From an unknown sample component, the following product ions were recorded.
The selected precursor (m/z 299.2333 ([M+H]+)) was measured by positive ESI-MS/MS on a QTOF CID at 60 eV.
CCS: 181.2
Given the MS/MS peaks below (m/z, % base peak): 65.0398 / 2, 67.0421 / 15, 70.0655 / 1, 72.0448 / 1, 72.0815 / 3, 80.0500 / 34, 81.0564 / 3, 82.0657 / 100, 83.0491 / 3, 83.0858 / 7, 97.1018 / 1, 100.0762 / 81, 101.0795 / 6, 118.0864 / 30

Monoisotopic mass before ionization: 298.2256. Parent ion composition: C16H31N2O3+. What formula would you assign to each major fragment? 118.0864 C5H12NO2+, 100.0762 C5H10NO+, 83.0858 C6H11+, 82.0657 C5H8N+, 80.0500 C5H6N+, 72.0815 C4H10N+, 67.0421 C4H5N+. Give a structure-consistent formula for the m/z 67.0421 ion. C4H5N+. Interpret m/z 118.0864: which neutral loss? C11H19NO. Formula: C16H30N2O3. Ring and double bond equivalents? 3. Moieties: alcohol; urea; pyrrolidine. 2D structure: CC(C)C1CCCC(NC(=O)N2CC(O)CC2CO)CC1.
